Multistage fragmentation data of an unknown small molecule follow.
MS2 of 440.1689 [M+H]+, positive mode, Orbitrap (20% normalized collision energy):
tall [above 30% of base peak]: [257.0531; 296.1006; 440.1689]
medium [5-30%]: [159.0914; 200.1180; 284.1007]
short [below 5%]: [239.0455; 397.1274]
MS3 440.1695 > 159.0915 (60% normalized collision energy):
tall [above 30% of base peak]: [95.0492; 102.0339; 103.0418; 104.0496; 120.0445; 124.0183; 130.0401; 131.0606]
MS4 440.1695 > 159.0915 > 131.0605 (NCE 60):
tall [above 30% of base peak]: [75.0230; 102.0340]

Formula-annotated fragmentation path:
C23H21F3N5O+ -(C13H10F3N3O)-> C10H11N2+ -(C2H4)-> C8H7N2+
FORMULA: C23H20F3N5O
SMILES: N#Cc1ccc(N2CCCN(C(=O)c3ccn(-c4cccc(C(F)(F)F)c4)n3)CC2)cc1
